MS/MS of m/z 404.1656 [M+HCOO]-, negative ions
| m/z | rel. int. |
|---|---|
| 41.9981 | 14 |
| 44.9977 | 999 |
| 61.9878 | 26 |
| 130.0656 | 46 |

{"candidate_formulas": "C14H28F3N3S2 (-0.8 ppm), C13H31Cl2N5S (-0.9 ppm), C19H25N3O2S (+1.8 ppm), C16H29ClF3NS (+3.5 ppm), C16H24ClF2N5 (-4.0 ppm); 30 CHNOPSFCl formulas within 5 ppm", "formula": "C19H25N3O2S", "fragments": "130.0656 C9H8N-", "smiles": "CC(C)(C)c1nc(CCNC(=O)NC2c3ccccc3CC2O)cs1", "instrument": "Orbitrap ID-X", "collision_energy": "NCE 60"}
